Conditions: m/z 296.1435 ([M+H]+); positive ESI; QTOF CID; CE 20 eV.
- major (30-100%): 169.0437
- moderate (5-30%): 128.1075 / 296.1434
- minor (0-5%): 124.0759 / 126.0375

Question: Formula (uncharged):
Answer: C14H21N3O2S
Question: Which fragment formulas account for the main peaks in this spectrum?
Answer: 169.0437 C7H9N2OS+, 128.1075 C7H14NO+, 126.0375 C6H8NS+
Question: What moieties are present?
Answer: urea; morpholine; thiazole
Question: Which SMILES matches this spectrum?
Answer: Cc1csc(CCNC(=O)N2CCOCC2C2CC2)n1
